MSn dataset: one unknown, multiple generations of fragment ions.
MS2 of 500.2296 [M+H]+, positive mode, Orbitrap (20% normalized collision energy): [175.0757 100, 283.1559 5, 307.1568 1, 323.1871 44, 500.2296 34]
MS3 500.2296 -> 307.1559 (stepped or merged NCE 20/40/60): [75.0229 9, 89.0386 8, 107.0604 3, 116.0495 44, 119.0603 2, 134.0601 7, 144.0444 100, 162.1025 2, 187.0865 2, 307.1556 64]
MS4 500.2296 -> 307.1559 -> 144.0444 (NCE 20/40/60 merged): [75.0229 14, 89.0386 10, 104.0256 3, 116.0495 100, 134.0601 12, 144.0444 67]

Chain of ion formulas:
C28H30N5O4+ -(C10H11NO3)-> C18H19N4O+ -(C9H13N3)-> C9H6NO+
Candidate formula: C28H29N5O4. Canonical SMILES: COc1cccc2c1OC1(C)CC2NC(=O)N1c1cccc(C(=O)N2CCN(c3ccccn3)CC2)c1.
